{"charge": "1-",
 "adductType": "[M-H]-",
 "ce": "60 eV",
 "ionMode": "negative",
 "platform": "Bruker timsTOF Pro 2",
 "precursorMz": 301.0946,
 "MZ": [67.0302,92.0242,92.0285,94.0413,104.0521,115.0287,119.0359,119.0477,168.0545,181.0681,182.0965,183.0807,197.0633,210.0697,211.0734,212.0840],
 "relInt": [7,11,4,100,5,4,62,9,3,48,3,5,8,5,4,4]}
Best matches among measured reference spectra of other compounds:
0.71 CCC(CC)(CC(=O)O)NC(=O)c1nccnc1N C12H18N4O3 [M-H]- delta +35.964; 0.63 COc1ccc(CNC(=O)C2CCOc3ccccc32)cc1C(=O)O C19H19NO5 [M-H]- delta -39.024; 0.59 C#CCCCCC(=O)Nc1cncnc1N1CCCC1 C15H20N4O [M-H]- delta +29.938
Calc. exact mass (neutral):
302.1015
What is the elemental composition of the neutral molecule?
C14H14N4O4
Output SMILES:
COCc1cc(NC(=O)c2nccnc2N)cc(C(=O)O)c1
